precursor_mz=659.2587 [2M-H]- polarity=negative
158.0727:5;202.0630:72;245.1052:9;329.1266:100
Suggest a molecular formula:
C16H18N4O4
Label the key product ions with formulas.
245.1052 C12H13N4O2-, 158.0727 C9H8N3-
Present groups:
carboxylic acid; amide; benzene ring; morpholine
Compound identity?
2-{4-[2-methyl-4-(1H-1,2,4-triazol-1-yl)benzoyl]morpholin-2-yl}acetic acid
Structure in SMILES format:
Cc1cc(-n2cncn2)ccc1C(=O)N1CCOC(CC(=O)O)C1
Instrument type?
Bruker timsTOF Pro 2
Energy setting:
40 eV
Collision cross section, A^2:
235.0
